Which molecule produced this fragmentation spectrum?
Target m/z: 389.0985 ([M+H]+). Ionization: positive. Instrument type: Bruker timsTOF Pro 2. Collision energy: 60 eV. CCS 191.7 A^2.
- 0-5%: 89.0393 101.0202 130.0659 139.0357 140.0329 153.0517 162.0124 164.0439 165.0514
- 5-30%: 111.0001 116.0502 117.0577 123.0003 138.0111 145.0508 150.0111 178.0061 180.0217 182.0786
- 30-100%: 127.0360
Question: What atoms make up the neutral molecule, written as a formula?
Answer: C19H15ClF2N4O
Question: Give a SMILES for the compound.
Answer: O=C(c1cn(-c2cccc(Cl)c2)nn1)N1CCC(c2c(F)cccc2F)C1
